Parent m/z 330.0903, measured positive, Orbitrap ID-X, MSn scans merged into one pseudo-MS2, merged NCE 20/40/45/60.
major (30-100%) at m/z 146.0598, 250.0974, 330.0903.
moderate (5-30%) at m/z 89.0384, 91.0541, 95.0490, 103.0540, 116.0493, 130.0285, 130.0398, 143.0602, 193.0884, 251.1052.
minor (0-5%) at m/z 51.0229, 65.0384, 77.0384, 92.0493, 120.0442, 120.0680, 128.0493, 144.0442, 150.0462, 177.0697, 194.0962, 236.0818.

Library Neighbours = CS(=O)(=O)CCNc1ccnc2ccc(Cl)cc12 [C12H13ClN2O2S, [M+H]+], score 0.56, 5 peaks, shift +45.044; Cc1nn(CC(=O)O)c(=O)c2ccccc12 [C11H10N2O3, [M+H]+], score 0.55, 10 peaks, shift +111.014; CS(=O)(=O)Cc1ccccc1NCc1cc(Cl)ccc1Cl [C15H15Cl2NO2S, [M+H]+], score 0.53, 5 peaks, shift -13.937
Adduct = [M+H]+
Formula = C16H15N3O3S
Diagnostic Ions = 77.0384 = phenyl
Groups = aniline nitrogen, sulfonamide, benzene ring
Smiles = Cc1nn(-c2ccc(NS(C)(=O)=O)cc2)c(=O)c2ccccc12
Name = N-[4-(4-methyl-1-oxophthalazin-2(1H)-yl)phenyl]methanesulfonamide
